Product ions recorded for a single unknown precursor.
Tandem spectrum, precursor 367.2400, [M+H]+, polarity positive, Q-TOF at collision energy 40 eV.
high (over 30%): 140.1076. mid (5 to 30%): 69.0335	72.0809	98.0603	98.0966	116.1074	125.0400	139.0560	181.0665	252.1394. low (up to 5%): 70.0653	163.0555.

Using [M+H]+, the arithmetic 367.2400 - 1.0073 gives 366.2327 Da for M.
Taking C20H31FN2O3 from the 32 candidates at 10 ppm (+2.3 ppm error, RDBE 6).
Fragment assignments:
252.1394 C14H19FNO2+, loss of C6H13NO
181.0665 C10H10FO2+, loss of C10H22N2O
140.1076 C8H14NO+, loss of C12H18FNO2
125.0400 C7H6FO+, loss of C13H26N2O2
116.1074 C6H14NO+, loss of C14H18FNO2
98.0966 C6H12N+, loss of C14H20FNO3
98.0603 C5H8NO+, loss of C15H24FNO2
72.0809 C4H10N+, loss of C16H22FNO3
69.0335 C4H5O+, loss of C16H27FN2O2
Which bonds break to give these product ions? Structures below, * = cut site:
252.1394 *C(C)(C)CNC(=O)CCCOc1ccccc1F
181.0665 *C(=O)CCCOc1ccccc1F
125.0400 *COc1ccccc1F
116.1074 *N1CC(C)OC(C)C1
Structure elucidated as CC1CN(C(C)(C)CNC(=O)CCCOc2ccccc2F)CC(C)O1; its formula is C20H31FN2O3.
